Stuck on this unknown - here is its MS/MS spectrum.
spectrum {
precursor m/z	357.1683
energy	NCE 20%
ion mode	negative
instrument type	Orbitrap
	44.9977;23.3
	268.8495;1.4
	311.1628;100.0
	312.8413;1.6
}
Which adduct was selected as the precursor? [M+HCOO]-. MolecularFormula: C16H20N6O. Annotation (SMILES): O=C(Nc1cnn(-c2ncncc2N2CCCCC2)c1)C1CC1. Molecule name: N-{1-[5-(PIPERIDIN-1-YL)PYRIMIDIN-4-YL]-1H-PYRAZOL-4-YL}CYCLOPROPANECARBOXAMIDE.
